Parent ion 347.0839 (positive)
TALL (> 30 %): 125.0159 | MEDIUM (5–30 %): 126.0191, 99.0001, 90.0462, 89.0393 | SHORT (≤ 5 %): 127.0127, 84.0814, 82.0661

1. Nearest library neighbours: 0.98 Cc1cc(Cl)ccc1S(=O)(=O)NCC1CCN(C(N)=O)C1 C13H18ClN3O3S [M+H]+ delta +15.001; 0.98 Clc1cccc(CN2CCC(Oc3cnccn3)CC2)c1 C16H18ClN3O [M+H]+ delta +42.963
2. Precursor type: [M+H]+
3. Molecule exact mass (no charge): 346.0754
4. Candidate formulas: C11H20ClFN2O5S (+0.2 ppm), C20H14N2O2S (-2.8 ppm), C14H19ClN2O4S (+3.5 ppm), C17H15ClF4O (+5.4 ppm); 116 CHNOPSFCl formulas within 10 ppm
5. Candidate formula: C14H19ClN2O4S
6. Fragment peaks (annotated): 125.0159 C7H6Cl+; 89.0393 C7H5+; 82.0661 C5H8N+
7. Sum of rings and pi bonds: 6
8. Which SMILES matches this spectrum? CN(Cc1cccc(Cl)c1)S(=O)(=O)N1CCC(C(=O)O)CC1
9. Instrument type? Bruker timsTOF Pro 2
10. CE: 60 eV
11. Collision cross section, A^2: 167.7
